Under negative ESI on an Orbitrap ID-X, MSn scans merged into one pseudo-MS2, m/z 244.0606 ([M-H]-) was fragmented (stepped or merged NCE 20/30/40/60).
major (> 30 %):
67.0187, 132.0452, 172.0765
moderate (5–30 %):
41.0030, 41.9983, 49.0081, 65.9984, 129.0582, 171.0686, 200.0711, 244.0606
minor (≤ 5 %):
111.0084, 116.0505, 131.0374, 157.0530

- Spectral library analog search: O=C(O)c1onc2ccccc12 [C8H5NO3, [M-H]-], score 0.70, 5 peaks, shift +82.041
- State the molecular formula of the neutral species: C13H11NO4
- Key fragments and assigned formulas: 200.0711 C12H10NO2-; 172.0765 C11H10NO-; 132.0452 C8H6NO-; 67.0187 C4H3O-; 41.9983 CNO-
- NEUTRAL_LOSSES: CO2 (carbon dioxide) to 200.0711
- Diagnostic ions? 41.9983 = cyanate
- Structure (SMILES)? Cc1cccc(C(=O)O)c1NC(=O)c1ccco1
